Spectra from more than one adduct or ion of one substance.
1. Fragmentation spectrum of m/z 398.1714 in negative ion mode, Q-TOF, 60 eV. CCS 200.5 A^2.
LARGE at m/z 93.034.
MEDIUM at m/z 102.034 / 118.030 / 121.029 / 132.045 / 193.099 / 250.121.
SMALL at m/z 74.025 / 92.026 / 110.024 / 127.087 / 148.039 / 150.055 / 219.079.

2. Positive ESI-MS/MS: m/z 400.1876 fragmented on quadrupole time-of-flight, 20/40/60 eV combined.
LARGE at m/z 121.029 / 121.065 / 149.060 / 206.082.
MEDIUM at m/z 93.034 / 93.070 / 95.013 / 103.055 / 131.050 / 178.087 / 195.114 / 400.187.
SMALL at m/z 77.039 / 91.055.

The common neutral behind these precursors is 399.1787 from 398.1714 as [M-H]-, 399.1803 from 400.1876 as [M+H]+.
Which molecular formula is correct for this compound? C21H25N3O5. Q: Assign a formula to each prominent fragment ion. from the [M-H]- precursor, 250.121 C12H16N3O3-, 193.099 C10H13N2O2-, 132.045 C8H6NO-, 118.030 C7H4NO-, 93.034 C6H5O-. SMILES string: CCOc1ccccc1C(=O)NCC(=O)NC1CCN(C(=O)c2ccco2)CC1.
